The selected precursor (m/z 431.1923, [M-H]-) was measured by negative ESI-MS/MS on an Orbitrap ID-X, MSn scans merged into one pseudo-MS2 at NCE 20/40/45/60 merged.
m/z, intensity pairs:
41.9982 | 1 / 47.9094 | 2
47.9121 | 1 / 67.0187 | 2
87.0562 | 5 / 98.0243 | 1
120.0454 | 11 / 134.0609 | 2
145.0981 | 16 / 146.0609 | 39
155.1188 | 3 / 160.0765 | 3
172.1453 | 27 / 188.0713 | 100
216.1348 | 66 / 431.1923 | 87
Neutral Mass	432.2009
Candidate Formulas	C16H37ClN4O3S2 (0.0 ppm), C15H37N4O4PS2 (+0.4 ppm), C15H33ClN4O8 (+2.0 ppm), C17H33FO11 (-2.6 ppm), C21H28N4O6 (-3.0 ppm); 67 CHNOPSFCl formulas within 5 ppm
Formula	C21H28N4O6
Fragments	216.1348 C9H18N3O3-; 188.0713 C11H10NO2-; 146.0609 C9H8NO-
Smiles	Cc1c(CC(=O)NCCCCC(NC(=O)C(C)N)C(=O)O)c(=O)oc2cc(N)ccc12
Name	D-Ala-Lys-AMCA
